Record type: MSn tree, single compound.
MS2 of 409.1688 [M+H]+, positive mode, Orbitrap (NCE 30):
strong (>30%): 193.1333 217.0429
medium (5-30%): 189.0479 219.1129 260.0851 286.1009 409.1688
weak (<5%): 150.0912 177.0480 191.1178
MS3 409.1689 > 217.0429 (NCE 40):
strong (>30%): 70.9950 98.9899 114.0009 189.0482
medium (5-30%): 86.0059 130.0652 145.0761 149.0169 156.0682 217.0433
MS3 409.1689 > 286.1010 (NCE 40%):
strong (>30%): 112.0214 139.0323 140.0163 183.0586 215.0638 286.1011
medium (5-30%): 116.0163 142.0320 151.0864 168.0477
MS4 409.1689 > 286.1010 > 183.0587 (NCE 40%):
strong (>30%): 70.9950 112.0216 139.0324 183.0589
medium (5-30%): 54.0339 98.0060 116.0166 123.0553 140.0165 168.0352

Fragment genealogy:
C22H25N4O2S+ -(C11H16N2O)-> C11H9N2OS+
C22H25N4O2S+ -(C7H9NO)-> C15H16N3OS+ -(C7H5N)-> C8H11N2OS+
- Anyone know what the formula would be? C22H24N4O2S
- Annotation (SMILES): COc1ccccc1N1CCN(C(=O)Cc2csc(Nc3ccccc3)n2)CC1
